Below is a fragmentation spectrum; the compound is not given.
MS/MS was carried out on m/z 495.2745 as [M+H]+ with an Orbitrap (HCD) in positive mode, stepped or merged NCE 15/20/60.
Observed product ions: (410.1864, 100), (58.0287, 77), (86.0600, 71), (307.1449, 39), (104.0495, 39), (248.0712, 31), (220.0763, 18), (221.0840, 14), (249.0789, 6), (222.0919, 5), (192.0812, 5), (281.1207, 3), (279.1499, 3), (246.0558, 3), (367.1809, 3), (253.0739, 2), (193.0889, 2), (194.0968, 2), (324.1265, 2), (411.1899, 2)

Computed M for [M+H]+: 495.2745 - 1.0073 = 494.2672
Of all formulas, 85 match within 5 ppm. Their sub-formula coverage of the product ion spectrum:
C21H40F2N6OS2 -0.2 ppm, 87%
C21H32F2N10O2 -1.1 ppm, 76%
C24H31FN10O +1.2 ppm, 81%
C31H34N4O2 -1.9 ppm, 99%
We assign C31H34N4O2, which fits the MS/MS peaks best (-1.9 ppm; RDBE = 17).
Product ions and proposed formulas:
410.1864 C26H24N3O2+, loss of piperidine (C5H11N)
248.0712 C16H10NO2+, loss of C15H25N3
104.0495 C7H6N+, loss of C24H29N3O2
86.0600 C4H8NO+, loss of C27H27N3O
58.0287 C2H4NO+, loss of C29H31N3O
Verdict: CCN(C)C(=O)c1ccc2c(C(=Nc3ccc(CN4CCCCC4)cc3)c3ccccc3)c(O)[nH]c2c1 (formula C31H34N4O2).
